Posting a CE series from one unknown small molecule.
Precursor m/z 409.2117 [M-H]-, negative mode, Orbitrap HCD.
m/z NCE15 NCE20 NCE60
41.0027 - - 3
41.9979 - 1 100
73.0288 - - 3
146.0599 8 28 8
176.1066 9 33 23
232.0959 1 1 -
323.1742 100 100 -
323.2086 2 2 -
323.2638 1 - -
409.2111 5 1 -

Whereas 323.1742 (C20H23N2O2-) is the most intense fragment under gentle conditions, 41.9979 (CNO-) prevails under harsh ones.
Top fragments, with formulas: 323.1742 C20H23N2O2-; 41.9979 CNO-
Top-ranked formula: C24H30N2O4
Resolved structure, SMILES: COC(=O)CCNC(=O)C(Cc1ccccc1)NC(=O)c1ccc(C(C)(C)C)cc1
